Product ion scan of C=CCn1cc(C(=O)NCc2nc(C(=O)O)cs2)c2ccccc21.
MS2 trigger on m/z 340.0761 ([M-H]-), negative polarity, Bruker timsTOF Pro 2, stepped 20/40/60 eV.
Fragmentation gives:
111.003 105
112.011 242
124.010 61
141.046 45
159.015 164
182.048 77
183.056 22
214.021 98
221.057 33
223.088 135
254.039 88
262.100 24
296.087 999
340.077 61
